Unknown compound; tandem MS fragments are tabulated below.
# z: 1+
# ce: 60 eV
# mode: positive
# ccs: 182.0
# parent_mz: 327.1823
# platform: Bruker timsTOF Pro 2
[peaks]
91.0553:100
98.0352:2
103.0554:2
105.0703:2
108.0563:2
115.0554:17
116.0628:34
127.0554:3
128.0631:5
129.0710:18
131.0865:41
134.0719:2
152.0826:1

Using [M+H]+, the arithmetic 327.1823 - 1.0073 gives 326.1750 Da for M.
Mass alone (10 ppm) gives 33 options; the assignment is C18H22N4O2, error +2.3 ppm, RDBE 10.
With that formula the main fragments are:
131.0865 C10H11+, loss of C8H12N4O2
129.0710 C10H9+, loss of C8H14N4O2
116.0628 C9H8+, loss of C9H15N4O2
115.0554 C9H7+, loss of C9H16N4O2
91.0553 C7H7+, loss of C11H16N4O2
Fragmentation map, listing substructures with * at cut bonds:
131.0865 *C1(c2ccccc2C)CC1
129.0710 *C1(c2ccccc2C)CC1
116.0628 *c1ccccc1C1(*)CC1
115.0554 *c1ccccc1C1(*)CC1
Hit: 1-(2-methylphenyl)-N-{[(2R,5S)-5-(1H-1,2,4-triazol-5-yl)oxolan-2-yl]methyl}cyclopropane-1-carboxamide, C18H22N4O2, C(NC(=O)C1(c2ccccc2C)CC1)C1CCC(c2ncn[nH]2)O1
